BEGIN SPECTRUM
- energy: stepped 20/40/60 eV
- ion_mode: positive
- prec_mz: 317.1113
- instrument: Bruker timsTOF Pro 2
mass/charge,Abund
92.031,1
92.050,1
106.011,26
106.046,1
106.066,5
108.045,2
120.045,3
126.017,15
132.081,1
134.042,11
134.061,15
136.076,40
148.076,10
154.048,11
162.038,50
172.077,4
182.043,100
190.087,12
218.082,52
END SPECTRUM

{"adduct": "[M+H]+", "formula": "C14H15F3N2O3", "fragments": "218.082 C12H12NO3+, 182.043 C6H7F3NO2+, 154.048 C5H7F3NO+, 136.076 C8H10NO+, 134.061 C8H8NO+, 134.042 C5H6F2NO+, 126.017 C3H3F3NO+, 106.011 C3H2F2NO+", "smiles": "O=C(CCC(=O)N1CCOc2ccccc21)NCC(F)(F)F"}
